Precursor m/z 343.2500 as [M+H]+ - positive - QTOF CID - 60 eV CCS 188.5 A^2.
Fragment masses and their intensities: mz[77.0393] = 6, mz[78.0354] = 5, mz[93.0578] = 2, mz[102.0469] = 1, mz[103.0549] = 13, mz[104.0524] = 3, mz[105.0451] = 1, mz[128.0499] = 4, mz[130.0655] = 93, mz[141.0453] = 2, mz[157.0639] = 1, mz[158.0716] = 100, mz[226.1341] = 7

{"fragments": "226.1341 C14H16N3+, 158.0716 C9H8N3+, 130.0655 C9H8N+", "formula": "C20H30N4O", "smiles": "CCCC(C)(O)CNCc1cn(C2CCCC2)nc1-c1ccccn1"}
